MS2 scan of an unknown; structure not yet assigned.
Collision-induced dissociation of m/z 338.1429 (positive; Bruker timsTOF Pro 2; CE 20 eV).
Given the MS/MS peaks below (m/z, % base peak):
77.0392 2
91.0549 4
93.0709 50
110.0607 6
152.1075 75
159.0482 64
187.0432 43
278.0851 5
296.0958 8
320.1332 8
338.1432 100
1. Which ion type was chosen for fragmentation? [M+H]+
2. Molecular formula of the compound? C17H23NO4S
3. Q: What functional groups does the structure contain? amide, sulfone, benzene ring
4. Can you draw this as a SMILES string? CCCOc1ccccc1NC(=O)C1CC12CCS(=O)(=O)CC2
